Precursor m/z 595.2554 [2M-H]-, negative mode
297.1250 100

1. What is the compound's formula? C17H18N2O3
2. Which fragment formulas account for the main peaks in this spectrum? 297.1250 C17H17N2O3-
3. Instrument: Bruker timsTOF Pro 2
4. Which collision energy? 20 eV
5. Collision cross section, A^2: 235.2
